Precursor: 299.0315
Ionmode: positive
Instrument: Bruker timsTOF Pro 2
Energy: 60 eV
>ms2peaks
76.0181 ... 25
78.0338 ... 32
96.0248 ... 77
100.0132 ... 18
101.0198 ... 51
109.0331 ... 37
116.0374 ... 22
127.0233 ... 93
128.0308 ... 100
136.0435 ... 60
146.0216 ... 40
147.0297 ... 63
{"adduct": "[M+H]+", "formula": "C9H9F3N2O4S", "smiles": "O=C(O)CCNS(=O)(=O)c1cccnc1C(F)(F)F"}
